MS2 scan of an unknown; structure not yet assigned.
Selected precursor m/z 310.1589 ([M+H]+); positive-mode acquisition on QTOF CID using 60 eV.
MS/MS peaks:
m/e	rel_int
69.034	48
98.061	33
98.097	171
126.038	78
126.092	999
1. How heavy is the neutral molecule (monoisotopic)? 309.1511
2. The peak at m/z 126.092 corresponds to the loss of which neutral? C8H12N2OS
3. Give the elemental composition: C15H23N3O2S
4. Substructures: amide; lactam; thiazole
5. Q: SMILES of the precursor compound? CCC(C(=O)N(C)CCc1ncc(C)s1)N1CCCC1=O
